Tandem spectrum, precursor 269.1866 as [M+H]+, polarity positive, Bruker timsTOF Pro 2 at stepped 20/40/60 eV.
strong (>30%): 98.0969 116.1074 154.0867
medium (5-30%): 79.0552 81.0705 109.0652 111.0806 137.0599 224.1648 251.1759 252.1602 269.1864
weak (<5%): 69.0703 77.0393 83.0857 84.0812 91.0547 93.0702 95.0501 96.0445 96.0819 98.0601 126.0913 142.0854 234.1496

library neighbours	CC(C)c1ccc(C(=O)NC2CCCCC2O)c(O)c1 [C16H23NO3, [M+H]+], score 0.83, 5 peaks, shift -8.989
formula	C14H24N2O3
fragments	251.1759 C14H23N2O2+; 154.0867 C8H12NO2+; 137.0599 C8H9O2+; 116.1074 C6H14NO+; 111.0806 C7H11O+; 109.0652 C7H9O+; 98.0969 C6H12N+; 81.0705 C6H9+
smiles	C1CN(C(=O)CCC2(C)CCC(=O)N2)CC(O)C1C
